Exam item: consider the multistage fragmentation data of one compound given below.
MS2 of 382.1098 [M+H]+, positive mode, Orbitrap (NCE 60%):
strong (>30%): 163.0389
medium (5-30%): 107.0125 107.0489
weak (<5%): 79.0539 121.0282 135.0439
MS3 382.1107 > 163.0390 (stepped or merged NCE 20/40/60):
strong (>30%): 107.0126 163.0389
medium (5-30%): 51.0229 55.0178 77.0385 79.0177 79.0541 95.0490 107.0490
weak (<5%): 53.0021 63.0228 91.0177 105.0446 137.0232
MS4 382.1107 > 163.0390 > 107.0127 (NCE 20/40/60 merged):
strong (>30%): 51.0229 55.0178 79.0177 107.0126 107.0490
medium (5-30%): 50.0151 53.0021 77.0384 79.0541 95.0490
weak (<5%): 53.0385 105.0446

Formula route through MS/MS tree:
C21H20NO4S+ -(C12H13NOS)-> C9H7O3+ -(C3H4O)-> C6H3O2+
Give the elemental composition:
C21H19NO4S
Candidate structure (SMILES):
O=C(NCC(O)c1ccc(-c2cccs2)cc1)c1cccc2c1OCCO2
